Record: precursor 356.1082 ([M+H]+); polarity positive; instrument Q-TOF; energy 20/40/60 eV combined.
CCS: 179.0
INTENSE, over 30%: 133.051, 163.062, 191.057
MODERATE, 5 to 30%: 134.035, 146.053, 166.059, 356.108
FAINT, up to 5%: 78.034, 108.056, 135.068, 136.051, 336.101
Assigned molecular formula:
C13H12F3N7O2
Structure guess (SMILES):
Cn1nc(C(F)(F)F)cc1NC(=O)Cn1cnc2c(cnn2C)c1=O
